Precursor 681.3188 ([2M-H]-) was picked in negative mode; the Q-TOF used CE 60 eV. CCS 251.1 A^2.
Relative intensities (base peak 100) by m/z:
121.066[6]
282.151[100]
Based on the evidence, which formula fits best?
C20H23NO4
Which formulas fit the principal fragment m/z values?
282.151 C18H20NO2-; 121.066 C8H9O-
Determine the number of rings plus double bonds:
10
Which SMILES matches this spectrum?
Cc1cc(C(=O)Nc2ccccc2C(C)C)cc(C)c1OCC(=O)O
